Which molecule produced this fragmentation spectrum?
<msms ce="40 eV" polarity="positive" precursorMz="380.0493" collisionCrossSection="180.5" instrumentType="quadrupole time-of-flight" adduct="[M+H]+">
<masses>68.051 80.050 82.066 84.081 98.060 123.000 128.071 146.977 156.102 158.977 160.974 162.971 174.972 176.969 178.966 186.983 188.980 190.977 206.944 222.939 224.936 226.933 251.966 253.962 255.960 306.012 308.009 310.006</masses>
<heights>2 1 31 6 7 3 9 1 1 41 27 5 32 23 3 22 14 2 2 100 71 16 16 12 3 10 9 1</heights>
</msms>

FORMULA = C15H19Cl2NO4S
SMILES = CCOC(=O)C1CCN(S(=O)(=O)c2cc(C)c(Cl)cc2Cl)CC1
